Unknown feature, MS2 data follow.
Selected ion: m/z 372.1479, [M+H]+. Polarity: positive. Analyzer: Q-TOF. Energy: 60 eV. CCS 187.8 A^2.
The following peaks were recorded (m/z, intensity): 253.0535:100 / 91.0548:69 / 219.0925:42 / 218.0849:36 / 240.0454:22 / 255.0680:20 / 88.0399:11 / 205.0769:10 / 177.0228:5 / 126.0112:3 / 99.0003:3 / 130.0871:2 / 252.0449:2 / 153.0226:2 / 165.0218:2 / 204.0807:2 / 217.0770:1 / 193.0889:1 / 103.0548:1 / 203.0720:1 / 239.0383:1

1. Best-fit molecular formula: C20H22ClN3O2
2. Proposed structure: CC(C)N(CC(=O)O)Cc1nc2cc(Cl)ccc2n1Cc1ccccc1
